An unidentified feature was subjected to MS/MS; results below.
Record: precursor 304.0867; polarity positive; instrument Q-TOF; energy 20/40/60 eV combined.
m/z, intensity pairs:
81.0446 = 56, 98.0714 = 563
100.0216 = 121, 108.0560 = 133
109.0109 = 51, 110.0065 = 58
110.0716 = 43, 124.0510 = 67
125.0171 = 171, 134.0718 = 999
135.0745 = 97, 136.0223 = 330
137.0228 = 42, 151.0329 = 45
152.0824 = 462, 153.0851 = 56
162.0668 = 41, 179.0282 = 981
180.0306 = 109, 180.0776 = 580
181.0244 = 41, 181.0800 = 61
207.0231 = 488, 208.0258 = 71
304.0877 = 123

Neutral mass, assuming [M+H]+: 304.0867 - 1.0073 = 303.0794 Da.
Within 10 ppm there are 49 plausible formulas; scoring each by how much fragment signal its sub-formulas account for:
C13H13N5O2S +1.4 ppm, 97%
C10H14FN5O3S -2.4 ppm, 97%
C11H18N3O3PS -4.0 ppm, 94%
C8H14ClN9S +4.2 ppm, 93%
C10H11F2N5O4 +5.0 ppm, 92%
Tied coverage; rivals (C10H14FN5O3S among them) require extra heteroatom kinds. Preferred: C13H13N5O2S, +1.4 ppm, RDBE 10.
MS2 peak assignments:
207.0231 C9H7N2O2S+, loss of C4H7N3
179.0282 C8H7N2OS+, loss of C5H7N3O
152.0824 C7H10N3O+, loss of C6H4N2OS
134.0718 C7H8N3+, loss of C6H6N2O2S
98.0714 C4H8N3+, loss of C9H6N2O2S
Annotation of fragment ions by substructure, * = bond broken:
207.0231 *C(=O)CCc1nc(-c2ccsc2)no1
179.0282 *CCc1nc(-c2ccsc2)no1
152.0824 *CCC(=O)Nc1ccn(C)n1
98.0714 *Nc1ccn(C)n1
Identified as N-(1-methyl-1H-pyrazol-3-yl)-3-[3-(thiophen-3-yl)-1,2,4-oxadiazol-5-yl]propanamide (C13H13N5O2S); SMILES: Cn1ccc(NC(=O)CCc2nc(-c3ccsc3)no2)n1
